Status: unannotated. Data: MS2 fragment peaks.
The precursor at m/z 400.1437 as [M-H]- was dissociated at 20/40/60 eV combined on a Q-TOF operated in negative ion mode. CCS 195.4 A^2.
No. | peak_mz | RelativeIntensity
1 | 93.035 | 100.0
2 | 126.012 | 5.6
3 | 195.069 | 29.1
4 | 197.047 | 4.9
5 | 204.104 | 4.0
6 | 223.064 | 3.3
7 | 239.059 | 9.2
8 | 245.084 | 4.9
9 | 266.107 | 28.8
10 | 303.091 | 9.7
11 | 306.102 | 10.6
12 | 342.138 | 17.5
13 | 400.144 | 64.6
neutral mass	401.1506
precursor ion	C21H23ClN3O3-
fragments	266.107 C13H17ClN3O-; 195.069 C10H12ClN2-; 93.035 C6H5O-
formula	C21H24ClN3O3
rdbe	11
groups	amide, aniline nitrogen, benzene ring, piperazine, aryl chloride
smiles	CC(NC(=O)COc1ccccc1)C(=O)N1CCN(c2cccc(Cl)c2)CC1
